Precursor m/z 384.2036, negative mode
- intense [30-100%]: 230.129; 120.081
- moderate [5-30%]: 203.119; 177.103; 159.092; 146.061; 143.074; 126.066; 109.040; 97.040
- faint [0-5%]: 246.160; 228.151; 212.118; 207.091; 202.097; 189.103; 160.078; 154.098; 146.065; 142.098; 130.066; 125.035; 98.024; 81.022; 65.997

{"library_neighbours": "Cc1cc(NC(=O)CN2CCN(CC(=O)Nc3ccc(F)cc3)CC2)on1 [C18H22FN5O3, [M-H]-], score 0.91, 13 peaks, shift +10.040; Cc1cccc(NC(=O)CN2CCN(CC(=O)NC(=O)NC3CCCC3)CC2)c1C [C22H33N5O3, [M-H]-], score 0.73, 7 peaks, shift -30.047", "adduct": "[M-H]-", "formula": "C20H27N5O3", "fragments": "230.129 C13H16N3O-, 177.103 C10H13N2O-, 126.066 C5H8N3O-, 120.081 C8H10N-, 97.040 C4H5N2O-", "smiles": "Cc1cc(NC(=O)CN2CCN(CC(=O)Nc3cccc(C)c3C)CC2)on1", "name": "2-(4-{[(2,3-dimethylphenyl)carbamoyl]methyl}piperazin-1-yl)-N-(3-methyl-1,2-oxazol-5-yl)acetamide", "instrument": "Bruker timsTOF Pro 2", "collision_energy": "60 eV", "ccs": "195.8"}
